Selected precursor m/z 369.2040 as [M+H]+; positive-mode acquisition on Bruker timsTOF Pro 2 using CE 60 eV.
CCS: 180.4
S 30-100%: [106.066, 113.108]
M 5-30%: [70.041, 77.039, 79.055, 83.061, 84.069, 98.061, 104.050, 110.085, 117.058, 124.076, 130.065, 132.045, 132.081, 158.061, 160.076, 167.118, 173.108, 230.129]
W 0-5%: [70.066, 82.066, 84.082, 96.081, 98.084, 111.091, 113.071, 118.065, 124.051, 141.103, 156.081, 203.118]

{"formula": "C19H24N6O2", "smiles": "O=C(CCn1cncn1)N1CCN(C2CCN(c3ccccc3)C2=O)CC1"}
